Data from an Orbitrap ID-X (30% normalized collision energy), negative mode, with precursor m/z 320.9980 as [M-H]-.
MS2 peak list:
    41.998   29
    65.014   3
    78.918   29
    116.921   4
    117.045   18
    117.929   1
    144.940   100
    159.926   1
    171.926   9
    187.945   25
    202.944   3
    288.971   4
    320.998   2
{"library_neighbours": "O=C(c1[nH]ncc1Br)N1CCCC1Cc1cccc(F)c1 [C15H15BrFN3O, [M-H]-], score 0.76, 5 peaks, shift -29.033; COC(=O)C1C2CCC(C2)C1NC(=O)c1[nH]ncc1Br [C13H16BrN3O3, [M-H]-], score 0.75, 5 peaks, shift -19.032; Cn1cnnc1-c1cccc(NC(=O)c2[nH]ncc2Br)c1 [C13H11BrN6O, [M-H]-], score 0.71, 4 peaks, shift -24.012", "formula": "C12H11BrN4O2", "diagnostic_ions": "78.918 = bromide; 41.998 = cyanate", "smiles": "c1(C=NNC(=O)c2[nH]ncc2Br)ccccc1OC", "name": "4-bromo-N'-(2-methoxybenzylidene)-1H-pyrazole-5-carbohydrazide"}
